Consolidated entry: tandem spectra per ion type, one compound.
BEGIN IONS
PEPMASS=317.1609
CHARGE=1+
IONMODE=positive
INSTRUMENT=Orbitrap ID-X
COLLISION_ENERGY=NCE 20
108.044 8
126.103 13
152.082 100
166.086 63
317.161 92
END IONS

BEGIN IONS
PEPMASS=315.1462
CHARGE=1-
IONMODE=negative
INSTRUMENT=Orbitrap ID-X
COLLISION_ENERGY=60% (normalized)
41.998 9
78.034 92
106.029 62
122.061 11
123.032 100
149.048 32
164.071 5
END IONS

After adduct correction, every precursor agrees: 316.1536 from 317.1609 as [M+H]+, 316.1535 from 315.1462 as [M-H]-.
formula	C16H20N4O3
fragments	from the [M+H]+ precursor, 166.086 C9H12NO2+, 152.082 C7H10N3O+, 126.103 C6H12N3+, 108.044 C6H6NO+
smiles	CCc1nn(C)cc1NC(=O)Nc1ccc2c(c1)OC(C)(C)O2
